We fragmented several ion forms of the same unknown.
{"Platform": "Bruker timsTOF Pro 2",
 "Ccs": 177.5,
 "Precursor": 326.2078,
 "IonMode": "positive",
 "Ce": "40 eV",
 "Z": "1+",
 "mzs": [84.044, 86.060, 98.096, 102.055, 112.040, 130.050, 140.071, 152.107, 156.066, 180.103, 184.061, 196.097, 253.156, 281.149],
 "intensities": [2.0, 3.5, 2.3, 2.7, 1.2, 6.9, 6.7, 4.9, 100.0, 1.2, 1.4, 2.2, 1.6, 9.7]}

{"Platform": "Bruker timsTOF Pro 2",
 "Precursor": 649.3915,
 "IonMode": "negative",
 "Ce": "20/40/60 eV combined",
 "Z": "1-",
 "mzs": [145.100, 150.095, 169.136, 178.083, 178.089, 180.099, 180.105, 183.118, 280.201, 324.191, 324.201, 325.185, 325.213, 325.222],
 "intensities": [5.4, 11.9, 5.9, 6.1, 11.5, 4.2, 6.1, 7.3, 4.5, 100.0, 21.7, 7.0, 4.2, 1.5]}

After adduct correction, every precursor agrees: 325.2005 from 326.2078 as [M+H]+; 325.1994 from 649.3915 as [2M-H]-.
- Suggest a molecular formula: C16H27N3O4
- Assign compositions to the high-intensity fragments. from the [2M-H]- precursor, 324.191 C16H26N3O4-, 180.105 C10H14NO2-, 169.136 C9H17N2O-
- Deduced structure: CN(C)CCN(CC(=O)O)C(=O)C1CC(=O)N(C2CCCC2)C1
